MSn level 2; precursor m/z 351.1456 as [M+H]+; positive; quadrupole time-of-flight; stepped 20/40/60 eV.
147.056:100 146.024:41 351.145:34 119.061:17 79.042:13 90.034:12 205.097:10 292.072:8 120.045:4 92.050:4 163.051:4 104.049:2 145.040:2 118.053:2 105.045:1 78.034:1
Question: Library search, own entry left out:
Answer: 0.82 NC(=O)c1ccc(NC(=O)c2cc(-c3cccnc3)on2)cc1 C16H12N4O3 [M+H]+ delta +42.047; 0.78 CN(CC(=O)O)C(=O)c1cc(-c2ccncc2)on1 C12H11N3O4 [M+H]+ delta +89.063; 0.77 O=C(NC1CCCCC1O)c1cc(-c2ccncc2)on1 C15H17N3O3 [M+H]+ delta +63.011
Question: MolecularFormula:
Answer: C19H18N4O3
Question: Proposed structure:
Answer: CCCNC(=O)c1ccccc1NC(=O)c1cc(-c2ccncc2)on1
